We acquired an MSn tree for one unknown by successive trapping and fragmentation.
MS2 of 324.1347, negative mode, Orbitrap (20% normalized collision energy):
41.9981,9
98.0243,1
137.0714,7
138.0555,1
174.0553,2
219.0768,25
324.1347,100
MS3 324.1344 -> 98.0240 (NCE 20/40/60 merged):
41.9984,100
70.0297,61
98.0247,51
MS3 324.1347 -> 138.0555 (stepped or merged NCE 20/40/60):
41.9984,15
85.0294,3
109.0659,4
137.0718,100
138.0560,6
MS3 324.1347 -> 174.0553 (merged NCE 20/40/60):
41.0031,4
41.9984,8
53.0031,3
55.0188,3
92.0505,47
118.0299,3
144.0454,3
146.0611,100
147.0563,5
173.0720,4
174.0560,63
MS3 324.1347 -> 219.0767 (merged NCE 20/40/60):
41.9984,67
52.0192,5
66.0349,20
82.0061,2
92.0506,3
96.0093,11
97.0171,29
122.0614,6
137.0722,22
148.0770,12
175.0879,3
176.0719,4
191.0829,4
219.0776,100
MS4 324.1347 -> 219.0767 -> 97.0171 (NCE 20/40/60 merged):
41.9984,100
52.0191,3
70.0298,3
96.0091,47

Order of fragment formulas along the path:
C18H18N3O3- -(C14H14N2O)-> C4H4NO2-
C18H18N3O3- -(C8H10N2O)-> C10H8NO2-
C18H18N3O3- -(C7H7N)-> C11H11N2O3- -(C7H8NO)-> C4H3NO2-
Adduct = [M-H]-
Formula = C18H19N3O3
Smiles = O=C(Nc1onc2c1CCCC2)C1CC(=O)N(c2ccccc2)C1
